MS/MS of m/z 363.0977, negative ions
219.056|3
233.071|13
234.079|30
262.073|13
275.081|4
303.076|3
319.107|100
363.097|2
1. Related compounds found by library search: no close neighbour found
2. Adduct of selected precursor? [M-H]-
3. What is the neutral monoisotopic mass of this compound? 364.1059
4. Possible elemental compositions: C13H18F6N2OS (+1.6 ppm), C12H17F5N2O5 (-2.2 ppm), C20H16N2O5 (-2.6 ppm), C26H14F2 (-3.8 ppm); 65 CHNOPSFCl formulas within 5 ppm
5. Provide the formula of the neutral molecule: C20H16N2O5
6. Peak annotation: 319.107 C19H15N2O3-; 275.081 C17H11N2O2-; 233.071 C15H9N2O-
7. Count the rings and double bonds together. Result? 14
8. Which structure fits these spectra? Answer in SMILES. CCC1(O)C(=O)OCc2c1cc1n(c2=O)Cc2cc3c(O)cccc3nc2-1
9. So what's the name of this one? 10-Hydroxycamptothecin
10. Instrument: Orbitrap ID-X
11. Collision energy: merged NCE 15/20/60
